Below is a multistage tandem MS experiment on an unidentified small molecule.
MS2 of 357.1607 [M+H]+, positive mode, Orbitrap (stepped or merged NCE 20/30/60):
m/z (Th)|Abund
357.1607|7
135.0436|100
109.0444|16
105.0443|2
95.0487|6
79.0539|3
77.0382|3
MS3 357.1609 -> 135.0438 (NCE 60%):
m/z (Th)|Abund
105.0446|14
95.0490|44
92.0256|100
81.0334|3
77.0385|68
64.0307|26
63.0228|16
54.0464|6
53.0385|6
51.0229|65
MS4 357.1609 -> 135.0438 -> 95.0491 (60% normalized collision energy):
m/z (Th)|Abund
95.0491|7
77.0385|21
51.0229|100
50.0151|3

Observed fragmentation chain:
C20H22FN2O3+ -(C12H15FN2O)-> C8H7O2+ -(C2O)-> C6H7O+
- Formula: C20H21FN2O3
- Compound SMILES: COc1ccccc1C(=O)NCC1CC(=O)N(Cc2ccc(F)cc2)C1
